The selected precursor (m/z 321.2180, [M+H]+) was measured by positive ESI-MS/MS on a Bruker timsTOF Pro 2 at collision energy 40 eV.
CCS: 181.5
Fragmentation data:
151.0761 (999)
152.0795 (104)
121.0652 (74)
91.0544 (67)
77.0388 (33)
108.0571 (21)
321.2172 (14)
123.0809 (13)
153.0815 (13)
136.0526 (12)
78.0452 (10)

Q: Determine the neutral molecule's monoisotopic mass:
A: 320.2100
Q: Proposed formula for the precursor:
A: C18H29N2O3+
Q: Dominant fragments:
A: 151.0761 C9H11O2+; 121.0652 C8H9O+; 91.0544 C7H7+
Q: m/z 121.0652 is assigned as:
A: C8H9O+
Q: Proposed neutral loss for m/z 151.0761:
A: C9H18N2O
Q: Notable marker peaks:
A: 91.0544 = benzyl/tropylium; 77.0388 = phenyl
Q: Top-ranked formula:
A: C18H28N2O3
Q: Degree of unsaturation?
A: 6
Q: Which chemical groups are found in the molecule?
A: amide, methoxy, tertiary amine, benzene ring, pyrrolidine
Q: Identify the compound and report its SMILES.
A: COc1cc(CN2CCC(NC(=O)C(C)(C)C)C2)cc(OC)c1
